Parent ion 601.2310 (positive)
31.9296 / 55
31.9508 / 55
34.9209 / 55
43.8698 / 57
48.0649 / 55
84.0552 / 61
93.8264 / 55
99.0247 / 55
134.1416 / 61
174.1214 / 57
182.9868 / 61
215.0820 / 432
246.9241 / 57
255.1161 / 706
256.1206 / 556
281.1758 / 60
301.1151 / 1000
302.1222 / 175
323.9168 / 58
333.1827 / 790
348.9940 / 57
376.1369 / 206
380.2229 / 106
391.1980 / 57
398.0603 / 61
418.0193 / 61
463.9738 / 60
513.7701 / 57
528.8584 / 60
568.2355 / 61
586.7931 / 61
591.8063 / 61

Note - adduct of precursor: [2M+H]+. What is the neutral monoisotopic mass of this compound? 300.1110. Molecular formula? C16H16N2O4. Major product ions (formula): 99.0247 C8H3+. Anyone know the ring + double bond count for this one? 10. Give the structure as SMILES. CC(C)(C(=O)O)c1ccc(NC(=O)c2cc[nH]c(=O)c2)cc1. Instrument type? Bruker timsTOF Pro 2. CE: stepped 20/40/60 eV. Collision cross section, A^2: 289.0.
